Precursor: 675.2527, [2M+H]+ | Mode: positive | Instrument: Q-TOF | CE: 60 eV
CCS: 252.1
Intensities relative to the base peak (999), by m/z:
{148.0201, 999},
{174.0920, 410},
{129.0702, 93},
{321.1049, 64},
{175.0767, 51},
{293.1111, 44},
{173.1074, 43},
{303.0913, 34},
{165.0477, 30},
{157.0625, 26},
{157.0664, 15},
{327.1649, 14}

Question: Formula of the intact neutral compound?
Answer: C19H16FN3O2
Question: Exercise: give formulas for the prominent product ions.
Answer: 173.1074 C11H13N2+, 129.0702 C10H9+
Question: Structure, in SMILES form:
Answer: N#Cc1ccc(F)c(C(=O)NC2CCC(=O)NC2c2ccccc2)c1
